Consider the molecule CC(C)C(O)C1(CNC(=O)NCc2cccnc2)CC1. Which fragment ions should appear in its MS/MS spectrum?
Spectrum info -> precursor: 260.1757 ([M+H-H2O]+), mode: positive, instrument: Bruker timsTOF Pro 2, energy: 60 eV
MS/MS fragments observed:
(65.039 6.2) "C5H5+", (67.054 4.9) "C5H7+", (77.038 3.3) "C6H5+", (79.054 11.6) "C6H7+", (80.050 7.2) "C5H6N+", (81.070 5.9) "C6H9+", (92.050 25.5) "C6H6N+", (93.057 100.0) "C6H7N+", (107.061 5.9) "C6H7N2+", (135.056 35.4) "C7H7N2O+"
